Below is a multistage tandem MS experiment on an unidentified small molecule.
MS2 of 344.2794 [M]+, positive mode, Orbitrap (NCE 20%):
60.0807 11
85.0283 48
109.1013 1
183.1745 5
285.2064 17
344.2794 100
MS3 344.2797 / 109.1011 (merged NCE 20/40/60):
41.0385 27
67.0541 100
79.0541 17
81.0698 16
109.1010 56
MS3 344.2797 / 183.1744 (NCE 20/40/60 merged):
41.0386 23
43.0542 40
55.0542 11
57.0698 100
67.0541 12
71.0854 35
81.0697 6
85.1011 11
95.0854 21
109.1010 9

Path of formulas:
C19H38NO4+, minus C11H25NO4 gives C8H13+
C19H38NO4+, minus C7H15NO3 gives C12H23O+
- Empirical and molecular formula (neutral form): C19H38NO4+
- Structural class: Fatty acid esters
- What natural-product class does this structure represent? Fatty acids; Fatty esters; Fatty acyl carnitines
- Structure, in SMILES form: CCCCCCCCCCCC(=O)OC(CC(=O)O)C[N+](C)(C)C
- Compound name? Lauroylcarnitine
